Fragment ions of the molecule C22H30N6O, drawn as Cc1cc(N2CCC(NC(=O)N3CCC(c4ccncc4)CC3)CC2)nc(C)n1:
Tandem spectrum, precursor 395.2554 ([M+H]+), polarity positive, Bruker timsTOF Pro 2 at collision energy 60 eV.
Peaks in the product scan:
**30-100%** 136.087 [C7H10N3+],190.135 [C11H16N3+],233.140 [C12H17N4O+]
**0-5%** 109.076 [C6H9N2+],130.065 [C9H8N+],138.067 [C6H8N3O+],146.097 [C10H12N+],162.103 [C9H12N3+]
